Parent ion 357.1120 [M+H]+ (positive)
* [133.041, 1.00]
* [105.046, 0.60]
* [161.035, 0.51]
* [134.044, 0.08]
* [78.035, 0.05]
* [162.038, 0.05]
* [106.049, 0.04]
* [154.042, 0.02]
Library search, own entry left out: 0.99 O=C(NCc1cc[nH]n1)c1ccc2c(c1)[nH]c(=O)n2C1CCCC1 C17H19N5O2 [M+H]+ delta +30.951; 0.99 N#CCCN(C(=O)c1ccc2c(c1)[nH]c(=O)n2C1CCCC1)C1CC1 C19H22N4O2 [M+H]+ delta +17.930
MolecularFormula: C18H17ClN4O2
Report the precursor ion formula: C18H18ClN4O2+
Major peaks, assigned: 161.035 C8H5N2O2+; 105.046 C6H5N2+
What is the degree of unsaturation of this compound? 12
Propose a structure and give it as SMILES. O=C(c1ccc2[nH]c(=O)[nH]c2c1)N1CCNC(c2ccccc2Cl)C1
What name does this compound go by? 5-[3-(2-chlorophenyl)piperazine-1-carbonyl]-2,3-dihydro-1H-1,3-benzodiazol-2-one
MS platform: Bruker timsTOF Pro 2
CE: 60 eV
Collision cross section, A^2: 188.3
